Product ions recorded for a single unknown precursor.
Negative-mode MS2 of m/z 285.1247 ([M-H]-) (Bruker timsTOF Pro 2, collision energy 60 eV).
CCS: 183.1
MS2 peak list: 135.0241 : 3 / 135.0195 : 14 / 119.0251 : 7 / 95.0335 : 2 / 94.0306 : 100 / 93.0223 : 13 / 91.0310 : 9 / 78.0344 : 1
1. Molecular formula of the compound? C16H18N2O3
2. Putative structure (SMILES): CCOCc1ccc(CNC(=O)c2ccc(O)nc2)cc1
